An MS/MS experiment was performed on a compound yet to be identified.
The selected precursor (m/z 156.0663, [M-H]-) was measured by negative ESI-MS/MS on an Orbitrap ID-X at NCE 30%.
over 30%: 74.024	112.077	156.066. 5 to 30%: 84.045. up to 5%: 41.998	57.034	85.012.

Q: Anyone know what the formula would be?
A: C7H11NO3
Q: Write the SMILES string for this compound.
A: O=C(O)CNC(=O)C1CCC1
